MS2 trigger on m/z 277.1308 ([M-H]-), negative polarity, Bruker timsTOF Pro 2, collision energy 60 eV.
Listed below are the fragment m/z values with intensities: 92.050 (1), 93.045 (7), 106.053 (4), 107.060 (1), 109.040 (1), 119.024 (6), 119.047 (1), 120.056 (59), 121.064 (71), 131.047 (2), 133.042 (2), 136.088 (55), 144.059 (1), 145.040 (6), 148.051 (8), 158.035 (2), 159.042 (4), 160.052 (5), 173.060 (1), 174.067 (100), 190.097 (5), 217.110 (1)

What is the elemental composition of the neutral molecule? C13H18N4O3
Report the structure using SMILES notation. CN(C)c1cncc(NC(=O)C2CCC(C(=O)O)N2)c1
Common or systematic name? (2S,5R)-5-{[5-(dimethylamino)pyridin-3-yl]carbamoyl}pyrrolidine-2-carboxylic acid
